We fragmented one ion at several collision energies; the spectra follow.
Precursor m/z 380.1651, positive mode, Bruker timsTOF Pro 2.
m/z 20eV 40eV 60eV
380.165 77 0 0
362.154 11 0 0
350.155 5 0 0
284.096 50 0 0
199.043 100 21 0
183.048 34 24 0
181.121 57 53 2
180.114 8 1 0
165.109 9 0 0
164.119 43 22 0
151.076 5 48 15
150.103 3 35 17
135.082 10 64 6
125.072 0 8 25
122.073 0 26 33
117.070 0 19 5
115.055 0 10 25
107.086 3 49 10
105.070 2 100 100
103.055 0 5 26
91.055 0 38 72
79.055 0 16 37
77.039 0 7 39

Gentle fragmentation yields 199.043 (C9H11O3S+) as the main ion, while stronger fragmentation makes 105.070 (C8H9+) the main ion.
{"adduct": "[M+H]+", "fragments": "362.154 C18H24N3O3S+; 284.096 C13H18NO4S+; 199.043 C9H11O3S+; 183.048 C9H11O2S+; 164.119 C9H14N3+; 150.103 C8H12N3+; 135.082 C9H11O+; 125.072 C6H9N2O+", "formula": "C18H25N3O4S", "smiles": "CCn1cc(C2OCCC2NS(=O)(=O)c2ccc(OC)c(C)c2C)cn1"}
